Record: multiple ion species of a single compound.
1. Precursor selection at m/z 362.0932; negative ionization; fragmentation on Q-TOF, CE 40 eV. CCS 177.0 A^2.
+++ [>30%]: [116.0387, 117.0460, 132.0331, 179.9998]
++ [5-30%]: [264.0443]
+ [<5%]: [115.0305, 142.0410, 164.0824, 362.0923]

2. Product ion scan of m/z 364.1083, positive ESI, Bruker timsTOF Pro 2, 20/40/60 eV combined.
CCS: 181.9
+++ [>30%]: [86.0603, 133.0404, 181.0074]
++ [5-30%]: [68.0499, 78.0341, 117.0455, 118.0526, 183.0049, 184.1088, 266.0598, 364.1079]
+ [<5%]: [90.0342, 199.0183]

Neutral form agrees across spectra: 363.1005 from 362.0932 as [M-H]-, 363.1010 from 364.1083 as [M+H]+.
Formula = C15H17N5O4S
Fragments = from the [M-H]- precursor, 264.0443 C11H10N3O3S-; 117.0460 C7H5N2-; 116.0387 C7H4N2-; 115.0305 C7H3N2-
Smiles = CCc1noc(C2CC(O)CN2S(=O)(=O)c2c[nH]c3ncccc23)n1
